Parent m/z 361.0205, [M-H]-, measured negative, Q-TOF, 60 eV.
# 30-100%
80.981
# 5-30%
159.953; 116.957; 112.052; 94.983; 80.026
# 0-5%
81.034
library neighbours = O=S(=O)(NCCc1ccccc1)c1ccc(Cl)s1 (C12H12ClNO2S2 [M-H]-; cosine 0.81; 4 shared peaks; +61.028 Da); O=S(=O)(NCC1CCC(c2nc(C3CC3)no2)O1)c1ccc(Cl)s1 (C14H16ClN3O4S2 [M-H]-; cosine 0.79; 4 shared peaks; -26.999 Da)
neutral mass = 362.0274
formula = C12H15ClN4O3S2
smiles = COCc1nc2n(n1)CCCC2NS(=O)(=O)c1ccc(Cl)s1
